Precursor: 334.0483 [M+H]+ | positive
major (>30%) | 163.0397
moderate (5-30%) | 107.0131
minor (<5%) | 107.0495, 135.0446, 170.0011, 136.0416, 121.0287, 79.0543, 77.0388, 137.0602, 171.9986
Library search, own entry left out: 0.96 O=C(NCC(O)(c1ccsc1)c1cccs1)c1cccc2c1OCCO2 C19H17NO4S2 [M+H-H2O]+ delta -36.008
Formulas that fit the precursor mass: C16H12ClNO5 (+1.9 ppm), C11H13Cl2N5O3 (+4.4 ppm), C13H9FN5O3P (-5.0 ppm), C16H13Cl2N3O (-7.6 ppm); 93 CHNOPSFCl formulas within 10 ppm
Molecular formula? C16H12ClNO5
Determine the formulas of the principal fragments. 163.0397 C9H7O3+, 107.0495 C7H7O+, 107.0131 C6H3O2+
Proposed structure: O=C(Nc1cc2c(cc1Cl)OCO2)c1cccc2c1OCCO2
Which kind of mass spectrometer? Bruker timsTOF Pro 2
CE: 40 eV
CCS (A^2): 170.2
